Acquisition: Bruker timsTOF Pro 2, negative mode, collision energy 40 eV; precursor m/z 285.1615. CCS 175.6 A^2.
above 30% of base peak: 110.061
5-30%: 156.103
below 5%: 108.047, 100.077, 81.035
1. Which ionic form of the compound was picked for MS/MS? [M-H]-
2. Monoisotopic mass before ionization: 286.1681
3. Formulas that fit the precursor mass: C17H22N2O2 (+2.3 ppm), C7H23FN8OS (-4.1 ppm), C14H26N2O2S (-9.5 ppm); 16 CHNOPSFCl formulas within 10 ppm
4. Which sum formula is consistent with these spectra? C17H22N2O2
5. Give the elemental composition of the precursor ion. C17H21N2O2-
6. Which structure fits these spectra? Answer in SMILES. CCOC1CC(C(=O)N(C)Cc2cccc3[nH]ccc23)C1
7. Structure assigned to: 3-ethoxy-N-[(1H-indol-4-yl)methyl]-N-methylcyclobutane-1-carboxamide
